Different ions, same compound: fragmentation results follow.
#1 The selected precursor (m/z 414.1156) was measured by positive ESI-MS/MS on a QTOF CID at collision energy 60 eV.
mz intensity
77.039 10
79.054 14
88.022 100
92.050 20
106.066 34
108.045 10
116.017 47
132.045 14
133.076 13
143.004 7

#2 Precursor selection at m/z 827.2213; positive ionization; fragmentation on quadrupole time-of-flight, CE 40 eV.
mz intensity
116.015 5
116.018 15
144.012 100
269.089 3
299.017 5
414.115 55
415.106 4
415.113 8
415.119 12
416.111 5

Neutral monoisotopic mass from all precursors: 413.1083 from 414.1156 as [M+H]+; 413.1070 from 827.2213 as [2M+H]+.
Composition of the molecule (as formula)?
C17H23N3O5S2
Note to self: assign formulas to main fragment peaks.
from the [2M+H]+ precursor, 414.115 C17H24N3O5S2+; 144.012 C5H6NO2S+; 116.018 C4H6NOS+; 116.015 C7H2NO+
Structure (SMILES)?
CC1CN(S(=O)(=O)c2ccc(NC(=O)CN3CSCC3=O)cc2)CC(C)O1
Name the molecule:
N-{4-[(2,6-dimethylmorpholin-4-yl)sulfonyl]phenyl}-2-(4-oxo-1,3-thiazolidin-3-yl)acetamide
